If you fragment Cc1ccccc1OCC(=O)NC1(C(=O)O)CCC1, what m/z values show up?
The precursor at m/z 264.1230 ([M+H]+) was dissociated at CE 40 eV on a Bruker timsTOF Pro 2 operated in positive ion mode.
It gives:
77.040: 10 C6H5+; 82.066: 24 C5H8N+; 91.055: 100 C7H7+; 93.072: 23 C7H9+; 121.066: 51 C8H9O+; 161.095: 11; 162.094: 11 C10H12NO+
CCS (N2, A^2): 159.9
